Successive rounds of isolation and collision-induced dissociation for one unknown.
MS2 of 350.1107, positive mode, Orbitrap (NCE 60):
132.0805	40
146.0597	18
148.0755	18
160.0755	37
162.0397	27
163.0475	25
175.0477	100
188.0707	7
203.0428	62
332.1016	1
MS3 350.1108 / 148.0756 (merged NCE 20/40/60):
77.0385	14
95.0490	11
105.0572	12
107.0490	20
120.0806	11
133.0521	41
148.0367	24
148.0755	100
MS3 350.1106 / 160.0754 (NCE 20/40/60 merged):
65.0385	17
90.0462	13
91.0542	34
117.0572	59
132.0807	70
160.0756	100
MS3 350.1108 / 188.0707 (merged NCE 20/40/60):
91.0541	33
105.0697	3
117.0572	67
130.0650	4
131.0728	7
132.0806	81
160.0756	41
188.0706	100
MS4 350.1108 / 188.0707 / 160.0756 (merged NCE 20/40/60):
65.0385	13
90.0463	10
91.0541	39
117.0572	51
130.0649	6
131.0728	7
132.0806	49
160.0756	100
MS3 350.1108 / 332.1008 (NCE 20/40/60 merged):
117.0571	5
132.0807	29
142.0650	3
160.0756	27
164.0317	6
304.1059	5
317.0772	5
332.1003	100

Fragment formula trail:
C17H15F3N3O2+, minus C8H5F3N2O gives C9H10NO+
C17H15F3N3O2+, minus C7H5F3N2O gives C10H10NO+
C17H15F3N3O2+, minus C6H5F3N2 gives C11H10NO2+, minus CO gives C10H10NO+
C17H15F3N3O2+, minus H2O gives C17H13F3N3O+
Question: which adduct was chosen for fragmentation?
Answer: [M+H]+
Question: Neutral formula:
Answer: C17H14F3N3O2
Question: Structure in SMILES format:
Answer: Cn1ccc2c(OCC(=O)Nc3ccc(C(F)(F)F)cn3)cccc21
Question: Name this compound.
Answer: EiM08-38356
